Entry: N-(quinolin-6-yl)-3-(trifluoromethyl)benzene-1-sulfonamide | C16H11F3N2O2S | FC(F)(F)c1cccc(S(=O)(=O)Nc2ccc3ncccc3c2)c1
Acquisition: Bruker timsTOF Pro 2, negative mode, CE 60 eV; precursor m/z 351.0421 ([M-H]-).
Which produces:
121.010 4
141.046 21 C9H5N2-
143.061 100 C9H7N2-
145.028 23 C7H4F3-
161.021 10
225.046 3
227.061 8
245.051 11
266.067 9
285.065 16
CCS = 173.4
